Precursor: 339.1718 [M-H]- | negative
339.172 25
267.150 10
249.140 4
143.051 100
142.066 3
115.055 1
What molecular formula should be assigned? C20H24N2O3. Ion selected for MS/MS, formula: C20H23N2O3-. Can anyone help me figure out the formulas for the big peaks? 267.150 C17H19N2O-; 143.051 C10H7O-. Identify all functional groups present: amide, benzene ring. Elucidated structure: CC(Oc1cccc2ccccc12)C(=O)NC1CCCC(C(N)=O)C1. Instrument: Bruker timsTOF Pro 2. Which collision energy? 20/40/60 eV combined. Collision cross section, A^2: 183.5.
